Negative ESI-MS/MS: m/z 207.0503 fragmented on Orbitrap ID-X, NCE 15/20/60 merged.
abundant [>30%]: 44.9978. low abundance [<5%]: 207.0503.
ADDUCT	[M+HCOO]-
FORMULA	C6H10O5
SMILES	OC1C(O)C(O)C2OC2C1O
NAME	conduritol b epoxide
